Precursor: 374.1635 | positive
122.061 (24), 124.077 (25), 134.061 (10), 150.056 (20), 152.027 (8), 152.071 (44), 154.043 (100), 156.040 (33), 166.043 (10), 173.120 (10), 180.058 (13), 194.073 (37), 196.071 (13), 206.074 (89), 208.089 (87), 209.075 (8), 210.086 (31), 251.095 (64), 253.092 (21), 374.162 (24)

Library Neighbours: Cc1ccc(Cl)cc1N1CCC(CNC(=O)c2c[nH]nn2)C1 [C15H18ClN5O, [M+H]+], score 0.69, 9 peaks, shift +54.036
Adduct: [M+H]+
Neutral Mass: 373.1557
Candidate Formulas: C15H21F2N5O4 (+0.2 ppm), C20H24ClN3O2 (+1.4 ppm), C14H26ClF2N3O4 (-4.7 ppm); 74 CHNOPSFCl formulas within 10 ppm
Formula: C20H24ClN3O2
Smiles: Cc1ccc(Cl)cc1N1CCC(CNC(=O)c2noc3c2CCCC3)C1
Name: N-{[1-(5-chloro-2-methylphenyl)pyrrolidin-3-yl]methyl}-4,5,6,7-tetrahydro-1,2-benzoxazole-3-carboxamide
Instrument: Bruker timsTOF Pro 2
Collision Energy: 40 eV
Ccs: 191.1
